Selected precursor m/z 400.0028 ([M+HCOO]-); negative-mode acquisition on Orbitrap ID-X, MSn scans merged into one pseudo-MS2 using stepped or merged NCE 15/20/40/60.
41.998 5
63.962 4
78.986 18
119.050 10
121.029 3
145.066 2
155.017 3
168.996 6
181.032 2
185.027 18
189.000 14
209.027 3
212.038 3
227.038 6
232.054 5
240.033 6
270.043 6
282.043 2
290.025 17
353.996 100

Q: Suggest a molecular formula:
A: C12H15Cl2NO5S
Q: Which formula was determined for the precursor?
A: C13H16Cl2NO7S-
Q: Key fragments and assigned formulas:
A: 353.996 C12H14Cl2NO5S-, 290.025 C11H13ClNO4S-, 185.027 C8H9O3S-, 119.050 C8H7O-, 78.986 CH3O2S-
Q: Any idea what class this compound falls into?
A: Benzenoids > Benzene and substituted derivatives > Benzenesulfonyl compounds
Q: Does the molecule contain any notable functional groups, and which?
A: amide; sulfone; alcohol; benzene ring
Q: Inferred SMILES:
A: CS(=O)(=O)c1ccc(C(O)C(CO)NC(=O)C(Cl)Cl)cc1
Q: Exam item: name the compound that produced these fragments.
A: thiamphenicol
